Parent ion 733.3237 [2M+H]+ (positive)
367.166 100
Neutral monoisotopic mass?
366.1580
Neutral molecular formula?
C21H22N2O4
From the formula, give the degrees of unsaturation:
12
MS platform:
Bruker timsTOF Pro 2
Energy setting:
20 eV
Collision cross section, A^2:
274.6
